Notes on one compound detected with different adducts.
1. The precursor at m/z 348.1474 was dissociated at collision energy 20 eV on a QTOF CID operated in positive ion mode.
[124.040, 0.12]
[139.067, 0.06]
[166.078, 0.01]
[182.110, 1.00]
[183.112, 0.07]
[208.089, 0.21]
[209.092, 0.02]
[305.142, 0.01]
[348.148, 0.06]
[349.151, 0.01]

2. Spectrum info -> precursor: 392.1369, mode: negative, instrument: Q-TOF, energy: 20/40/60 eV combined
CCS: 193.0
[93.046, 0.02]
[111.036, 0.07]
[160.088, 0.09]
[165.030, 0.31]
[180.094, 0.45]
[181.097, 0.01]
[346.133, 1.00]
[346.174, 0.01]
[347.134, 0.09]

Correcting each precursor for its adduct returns 347.1401 from 348.1474 as [M+H]+; 347.1387 from 392.1369 as [M+HCOO]-.
FORMULA: C16H18FN5O3
FRAGMENTS: from the [M+HCOO]- precursor, 346.133 C16H17FN5O3-, 180.094 C9H11FN3-, 165.030 C7H5N2O3-, 160.088 C9H10N3-, 111.036 C5H4FN2-
SMILES: NC(=O)c1ccc(CNC(=O)N2CCN(c3ncccc3F)CC2)o1
NAME: N-[(5-carbamoylfuran-2-yl)methyl]-4-(3-fluoropyridin-2-yl)piperazine-1-carboxamide
